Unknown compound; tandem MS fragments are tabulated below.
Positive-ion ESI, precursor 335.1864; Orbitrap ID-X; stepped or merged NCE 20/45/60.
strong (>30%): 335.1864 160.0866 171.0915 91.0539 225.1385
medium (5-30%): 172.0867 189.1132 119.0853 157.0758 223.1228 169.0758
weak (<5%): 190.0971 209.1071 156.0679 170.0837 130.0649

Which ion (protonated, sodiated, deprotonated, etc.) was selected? [M+H]+
What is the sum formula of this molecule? C20H22N4O
Canonical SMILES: C1Cc2c(cnc3cc(C)nn23)CN1C(=O)C(CC)c1ccccc1
